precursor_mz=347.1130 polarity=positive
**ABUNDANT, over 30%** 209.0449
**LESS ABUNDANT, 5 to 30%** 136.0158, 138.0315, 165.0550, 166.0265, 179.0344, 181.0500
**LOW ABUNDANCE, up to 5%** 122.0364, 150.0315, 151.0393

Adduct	[M+H]+
Formula	C18H18O7
Fragments	209.0449 C10H9O5+; 179.0344 C9H7O4+; 166.0265 C8H6O4+; 165.0550 C9H9O3+; 136.0158 C7H4O3+
Smiles	COC(=O)c1cc(O)cc(OC)c1C(=O)c1c(O)cc(C)cc1OC
Name	Monomethylsulochrin
Instrument	Orbitrap ID-X
Collision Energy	NCE 15/20/60 merged
